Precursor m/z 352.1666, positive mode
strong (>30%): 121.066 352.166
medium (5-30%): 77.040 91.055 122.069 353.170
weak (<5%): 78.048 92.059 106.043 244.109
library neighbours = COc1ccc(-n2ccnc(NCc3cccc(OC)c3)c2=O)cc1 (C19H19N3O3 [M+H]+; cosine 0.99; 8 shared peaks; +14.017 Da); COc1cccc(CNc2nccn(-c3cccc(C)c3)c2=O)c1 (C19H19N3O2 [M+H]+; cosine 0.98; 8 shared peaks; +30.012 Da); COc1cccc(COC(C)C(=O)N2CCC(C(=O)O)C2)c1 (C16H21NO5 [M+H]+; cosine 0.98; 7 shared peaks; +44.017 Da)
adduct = [M+H]+
formula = C20H21N3O3
precursor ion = C20H22N3O3+
groups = methoxy; benzene ring
smiles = c1cc(OCC)ccc1-n1ccnc(NCc2cccc(OC)c2)c1=O
instrument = Bruker timsTOF Pro 2
collision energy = 20/40/60 eV combined
ccs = 191.7
